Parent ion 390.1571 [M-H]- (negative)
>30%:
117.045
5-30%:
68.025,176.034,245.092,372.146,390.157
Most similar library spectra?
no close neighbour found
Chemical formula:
C21H21N5O3
Determine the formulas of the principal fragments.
245.092 C13H13N2O3-, 117.045 C7H5N2-, 68.025 C2H2N3-
Give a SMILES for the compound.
C(=O)(c1cccc(NC(=O)c2ccc(-n3cnnc3)cc2)c1C)N1CCOCC1
Instrument:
Orbitrap ID-X
Collision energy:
NCE 45%
